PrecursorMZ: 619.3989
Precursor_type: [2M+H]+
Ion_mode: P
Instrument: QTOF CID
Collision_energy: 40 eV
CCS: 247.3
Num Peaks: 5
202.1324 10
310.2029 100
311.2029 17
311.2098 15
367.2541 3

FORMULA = C18H23N5
SMILES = Cc1ccc(C)c(-n2ncc(NC(C)c3cnn(C)c3)c2C)c1
